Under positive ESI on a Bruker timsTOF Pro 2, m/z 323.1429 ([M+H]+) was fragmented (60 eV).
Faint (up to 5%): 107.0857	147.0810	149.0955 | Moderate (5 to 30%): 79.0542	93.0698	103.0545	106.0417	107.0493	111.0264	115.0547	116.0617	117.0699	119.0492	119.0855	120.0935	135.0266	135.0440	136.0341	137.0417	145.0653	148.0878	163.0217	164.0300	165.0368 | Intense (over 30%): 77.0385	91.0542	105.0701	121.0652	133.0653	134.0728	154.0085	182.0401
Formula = C16H22N2O3S
Name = 1-(3-tert-butyl-4-ethoxybenzenesulfonyl)-4-methyl-1H-imidazole
Smiles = CCOc1ccc(S(=O)(=O)n2cnc(C)c2)cc1C(C)(C)C
